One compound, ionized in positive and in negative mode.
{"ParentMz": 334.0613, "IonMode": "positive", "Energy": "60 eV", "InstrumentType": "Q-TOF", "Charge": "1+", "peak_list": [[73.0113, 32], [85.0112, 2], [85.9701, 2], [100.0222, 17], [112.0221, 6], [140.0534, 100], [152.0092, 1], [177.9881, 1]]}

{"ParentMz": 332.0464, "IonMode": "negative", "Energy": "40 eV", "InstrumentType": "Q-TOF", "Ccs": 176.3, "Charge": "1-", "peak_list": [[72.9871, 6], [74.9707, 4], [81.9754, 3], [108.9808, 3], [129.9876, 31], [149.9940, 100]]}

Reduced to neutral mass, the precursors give 333.0540 from 334.0613 as [M+H]+, 333.0537 from 332.0464 as [M-H]-.
- Proposed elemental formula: C11H13F2N5OS2
- Can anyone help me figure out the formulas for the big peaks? from the [M+H]+ precursor, 140.0534 C7H10NS+
- Predicted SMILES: Cc1cnc(C(C)(C)NC(=O)Nc2nnc(C(F)F)s2)s1
